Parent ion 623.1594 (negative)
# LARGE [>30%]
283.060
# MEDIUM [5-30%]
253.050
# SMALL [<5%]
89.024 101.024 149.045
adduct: [M+HCOO]-
candidate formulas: C19H33F2N4O10PS (-1.9 ppm), C24H26F3N8O2PS (+3.9 ppm), C27H30O14 (-4.1 ppm); 403 CHNOPSFCl formulas within 5 ppm
formula: C27H30O14
precursor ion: C28H31O16-
fragments: 283.060 C16H11O5-, 253.050 C15H9O4-
class: Anthracenes / Anthraquinones
smiles: COc1c(CO)c(OC2OC(COC3OCC(O)C(O)C3O)C(O)C(O)C2O)cc2c1C(=O)c1ccccc1C2=O
name: damnacanthol-3-O-beta-primeveroside
main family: Rubiaceae
instrument: Orbitrap ID-X
collision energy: NCE 15%
